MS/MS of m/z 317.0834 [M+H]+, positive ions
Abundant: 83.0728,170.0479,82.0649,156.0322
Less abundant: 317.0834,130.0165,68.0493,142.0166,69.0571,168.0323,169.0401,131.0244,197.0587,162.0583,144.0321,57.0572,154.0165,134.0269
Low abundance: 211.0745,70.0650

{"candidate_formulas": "C12H17ClN4O2S (+0.2 ppm), C21H8N4 (+3.9 ppm), C16H14FN2O2P (-5.0 ppm); 34 CHNOPSFCl formulas within 5 ppm", "formula": "C12H17ClN4O2S", "fragments": "170.0479 C7H9ClN3+; 156.0322 C6H7ClN3+; 130.0165 C4H5ClN3+; 83.0728 C5H9N+; 82.0649 C5H8N+", "smiles": "O=S(=O)(C1CC1)N1CCCN(c2ncc(Cl)cn2)CC1", "instrument": "Orbitrap ID-X", "collision_energy": "NCE 45%"}
